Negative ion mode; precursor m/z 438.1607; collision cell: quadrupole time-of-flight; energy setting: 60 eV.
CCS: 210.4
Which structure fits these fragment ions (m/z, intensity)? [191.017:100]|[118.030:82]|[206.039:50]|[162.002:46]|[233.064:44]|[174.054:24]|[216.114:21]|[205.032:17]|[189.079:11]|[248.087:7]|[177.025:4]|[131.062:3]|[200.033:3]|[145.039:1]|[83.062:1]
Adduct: [M-H]-
Neutral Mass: 439.1678
Precursor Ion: C22H24N5O3S-
Fragments: 248.087 C12H14N3OS-; 206.039 C9H8N3OS-; 177.025 C7H5N4S-; 131.062 C8H7N2-
Formula: C22H25N5O3S
Rdbe: 13
Groups: amide, methoxy, urea, thioether, benzene ring
Smiles: COc1ccc(-c2nnc(SCC(=O)NC(=O)NCc3ccccc3)n2C(C)C)cc1
